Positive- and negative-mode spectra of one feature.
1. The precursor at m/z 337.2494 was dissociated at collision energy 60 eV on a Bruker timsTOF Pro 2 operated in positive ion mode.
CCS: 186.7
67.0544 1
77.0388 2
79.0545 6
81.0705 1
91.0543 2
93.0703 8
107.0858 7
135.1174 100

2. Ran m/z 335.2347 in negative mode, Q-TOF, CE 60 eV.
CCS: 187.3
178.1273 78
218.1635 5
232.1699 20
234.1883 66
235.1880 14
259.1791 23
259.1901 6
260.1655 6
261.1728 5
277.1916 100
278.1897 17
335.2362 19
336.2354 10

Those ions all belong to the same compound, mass 336.2421 from 337.2494 as [M+H]+, 336.2420 from 335.2347 as [M-H]-.
Q: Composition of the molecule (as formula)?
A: C19H32N2O3
Q: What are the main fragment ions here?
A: from the [M+H]+ precursor, 135.1174 C10H15+; 107.0858 C8H11+; 93.0703 C7H9+; 79.0545 C6H7+
Q: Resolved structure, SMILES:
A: CC(C)C(NC(=O)C12CC3CC(CC(C3)C1)C2)C(=O)NCCCO
